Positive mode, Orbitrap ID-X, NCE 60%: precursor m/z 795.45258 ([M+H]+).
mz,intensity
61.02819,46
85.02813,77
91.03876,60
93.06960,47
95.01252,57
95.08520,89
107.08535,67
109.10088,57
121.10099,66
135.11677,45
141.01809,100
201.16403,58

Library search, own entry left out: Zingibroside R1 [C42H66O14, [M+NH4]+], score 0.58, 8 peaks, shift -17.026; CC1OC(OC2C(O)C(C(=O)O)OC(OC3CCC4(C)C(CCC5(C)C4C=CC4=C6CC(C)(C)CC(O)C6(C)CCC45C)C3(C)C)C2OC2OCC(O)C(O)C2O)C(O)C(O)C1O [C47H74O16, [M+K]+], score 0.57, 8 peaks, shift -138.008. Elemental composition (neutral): C42H66O14. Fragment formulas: 141.01809 C6H5O4+; 121.10099 C9H13+; 107.08535 C8H11+; 95.08520 C7H11+; 85.02813 C4H5O2+. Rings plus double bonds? 10. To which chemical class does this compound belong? Lipids and lipid-like molecules > Prenol lipids > Terpene glycosides. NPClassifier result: Terpenoids / Triterpenoids / Oleanane triterpenoids. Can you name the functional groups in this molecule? carboxylic acid; alcohol; glycoside. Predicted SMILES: CC1(C)CCC2(C(=O)O)CCC3(C)C(=CCC4C5(C)CCC(OC6OC(C(=O)O)C(O)C(OC7OC(CO)C(O)C(O)C7O)C6O)C(C)(C)C5CCC43C)C2C1. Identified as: Calenduloside G. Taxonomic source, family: Araliaceae.
